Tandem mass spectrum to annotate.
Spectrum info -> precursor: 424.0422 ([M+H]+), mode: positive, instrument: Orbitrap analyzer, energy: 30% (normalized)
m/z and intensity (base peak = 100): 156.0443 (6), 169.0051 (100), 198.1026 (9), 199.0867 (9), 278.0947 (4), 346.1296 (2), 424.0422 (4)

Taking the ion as [M+H]+, the neutral mass is 424.0422 - 1.0073 = 423.0349 Da.
The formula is C18H19BrClN3O2 (0.0 ppm, RDBE 10).
Sub-formulas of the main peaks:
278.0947 C15H17ClNO2+, loss of C3H3BrN2
169.0051 C8H6ClO2+, loss of C10H14BrN3
For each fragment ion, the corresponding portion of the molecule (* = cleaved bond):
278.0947 *C1CC2CCC(C1)N2C(=O)c1cc(Cl)ccc1OC
169.0051 *C(=O)c1cc(Cl)ccc1OC
Annotation: COc1ccc(Cl)cc1C(=O)N1C2CCC1CC(n1cc(Br)cn1)C2, C18H19BrClN3O2
